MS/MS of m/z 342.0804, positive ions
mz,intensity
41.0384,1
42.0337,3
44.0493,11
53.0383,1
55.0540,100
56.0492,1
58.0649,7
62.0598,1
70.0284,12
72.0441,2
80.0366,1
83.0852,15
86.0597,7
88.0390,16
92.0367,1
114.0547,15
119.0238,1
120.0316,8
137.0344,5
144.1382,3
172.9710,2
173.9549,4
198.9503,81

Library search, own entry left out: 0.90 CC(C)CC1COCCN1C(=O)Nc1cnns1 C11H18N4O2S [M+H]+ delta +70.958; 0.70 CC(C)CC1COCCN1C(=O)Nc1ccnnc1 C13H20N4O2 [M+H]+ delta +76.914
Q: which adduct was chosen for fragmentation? [M+H]+
State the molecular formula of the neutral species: C14H20BrN3O2
Molecular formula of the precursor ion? C14H21BrN3O2+
Main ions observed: 198.9503 C6H4BrN2O+, 88.0390 C3H6NO2+, 55.0540 C4H7+
Best-matching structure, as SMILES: c1(Br)cnccc1NC(=O)N1CCOCC1CC(C)C
MS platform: Orbitrap ID-X
Which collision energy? NCE 60
